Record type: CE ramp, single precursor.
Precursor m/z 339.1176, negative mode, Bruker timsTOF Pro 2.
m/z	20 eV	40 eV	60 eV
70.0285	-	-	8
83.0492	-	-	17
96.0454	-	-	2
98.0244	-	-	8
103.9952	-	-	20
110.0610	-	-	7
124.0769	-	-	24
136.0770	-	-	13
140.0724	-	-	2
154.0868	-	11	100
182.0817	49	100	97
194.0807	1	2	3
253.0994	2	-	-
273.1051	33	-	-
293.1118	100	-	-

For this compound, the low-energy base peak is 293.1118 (C12H16F3N2O3-) and the high-energy base peak is 154.0868 (C8H12NO2-).
1. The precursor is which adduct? [M+HCOO]-
2. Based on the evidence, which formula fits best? C12H17F3N2O3
3. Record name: N-[(3S)-oxan-3-yl]-5-oxo-1-(2,2,2-trifluoroethyl)pyrrolidine-3-carboxamide
4. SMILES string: O=C(NC1CCCOC1)C1CC(=O)N(CC(F)(F)F)C1
